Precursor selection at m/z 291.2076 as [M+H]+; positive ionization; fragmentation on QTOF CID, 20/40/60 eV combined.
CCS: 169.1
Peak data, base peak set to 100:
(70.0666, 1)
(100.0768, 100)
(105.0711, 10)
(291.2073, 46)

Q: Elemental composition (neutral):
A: C17H26N2O2
Q: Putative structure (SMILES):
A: CCC(Cc1ccc(C)cc1)NC(=O)CN1CCOCC1
